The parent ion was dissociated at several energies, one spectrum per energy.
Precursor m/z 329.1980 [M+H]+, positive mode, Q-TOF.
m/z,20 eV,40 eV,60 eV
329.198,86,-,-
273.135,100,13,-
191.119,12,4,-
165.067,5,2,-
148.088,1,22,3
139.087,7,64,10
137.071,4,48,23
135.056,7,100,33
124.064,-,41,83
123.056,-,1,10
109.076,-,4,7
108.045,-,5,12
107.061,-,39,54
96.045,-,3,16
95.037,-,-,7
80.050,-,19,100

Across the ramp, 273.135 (C14H17N4O2+) is the base peak at the low end and 80.050 (C5H6N+) at the high end.
1. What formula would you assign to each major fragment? 273.135 C14H17N4O2+, 191.119 C11H15N2O+, 148.088 C8H10N3+, 139.087 C7H11N2O+, 137.071 C7H9N2O+, 135.056 C7H7N2O+, 124.064 C6H8N2O+, 108.045 C6H6NO+
2. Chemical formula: C18H24N4O2
3. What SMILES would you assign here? CCC(C)n1ncc(C(=O)N(C)c2ccc(OC)nc2)c1C1CC1
